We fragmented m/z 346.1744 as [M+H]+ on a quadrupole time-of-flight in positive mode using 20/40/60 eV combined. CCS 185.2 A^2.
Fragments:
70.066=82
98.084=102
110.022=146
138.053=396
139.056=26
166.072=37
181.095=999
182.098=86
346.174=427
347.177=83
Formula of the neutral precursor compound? C16H22F3N3O2
Suggested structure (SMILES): FC(F)(F)CN1CCN(CCC(=O)Nc2ccccc2OC)CC1
